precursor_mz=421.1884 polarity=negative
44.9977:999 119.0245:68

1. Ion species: [M+HCOO]-
2. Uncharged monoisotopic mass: 376.1899
3. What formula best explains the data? C22H24N4O2
4. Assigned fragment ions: 119.0245 C6H3N2O-
5. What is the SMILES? N#Cc1ccc(OC2CCN(C(=O)NC(c3ccccc3)C3CCC3)C2)nc1
6. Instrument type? Orbitrap ID-X
7. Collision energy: NCE 60
